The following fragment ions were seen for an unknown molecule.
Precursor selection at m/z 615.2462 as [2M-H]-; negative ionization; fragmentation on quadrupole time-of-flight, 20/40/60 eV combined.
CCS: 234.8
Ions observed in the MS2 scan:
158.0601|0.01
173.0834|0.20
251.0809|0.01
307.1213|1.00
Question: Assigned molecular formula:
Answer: C17H16N4O2
Question: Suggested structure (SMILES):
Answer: Cn1cnc(-c2cccc(NC(=O)Cc3ccc(O)cc3)c2)n1
